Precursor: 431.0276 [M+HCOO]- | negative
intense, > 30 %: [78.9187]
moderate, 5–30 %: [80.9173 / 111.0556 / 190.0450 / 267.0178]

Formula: C15H19BrN2O3S
Fragments: 111.0556 C5H7N2O-, 78.9187 Br-
Smiles: O=C(CN1CCS(=O)(=O)CC1)NC1(c2ccc(Br)cc2)CC1
Instrument: Bruker timsTOF Pro 2
Collision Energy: 60 eV
Ccs: 190.4
